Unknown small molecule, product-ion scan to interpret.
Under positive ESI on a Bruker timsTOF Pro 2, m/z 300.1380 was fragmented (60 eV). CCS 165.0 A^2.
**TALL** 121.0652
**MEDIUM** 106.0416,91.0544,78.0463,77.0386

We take [M+H]+, so the intact neutral weighs 300.1380 - 1.0073 = 299.1307 Da.
Q: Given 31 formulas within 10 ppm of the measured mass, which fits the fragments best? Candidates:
C11H15F2N7O +0.4 ppm, 100%
C21H17NO -1.0 ppm, 100%
C13H21N3O3S +1.2 ppm, 100%
C13H19ClFN5 -1.9 ppm, 100%
C14H14FN7 +4.2 ppm, 100%
Although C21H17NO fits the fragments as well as C13H21N3O3S does, the formula is C13H21N3O3S (+1.2 ppm, RDBE 5).
Top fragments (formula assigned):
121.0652 C8H9O+, loss of C5H13N3O2S; methoxybenzyl
91.0544 C7H7+, loss of C6H15N3O3S; benzyl/tropylium
78.0463 C6H6+, loss of C7H16N3O3S
77.0386 C6H5+, loss of C7H17N3O3S; phenyl
The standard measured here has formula C13H21N3O3S and structure COc1ccc(CN2CCCN(S(N)(=O)=O)CC2)cc1.
